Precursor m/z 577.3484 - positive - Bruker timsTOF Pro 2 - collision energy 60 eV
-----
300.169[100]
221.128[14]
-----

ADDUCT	[2M+Na]+
NEUTRAL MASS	277.1790
FORMULA	C15H23N3O2
FRAGMENTS	300.169 C15H23N3NaO2+; 221.128 C12H17N2O2+
SMILES	COC1CC(C(=O)N2CCCC2)N(Cc2cc[nH]c2)C1
NAME	3-{[(2S,4S)-4-methoxy-2-(pyrrolidine-1-carbonyl)pyrrolidin-1-yl]methyl}-1H-pyrrole
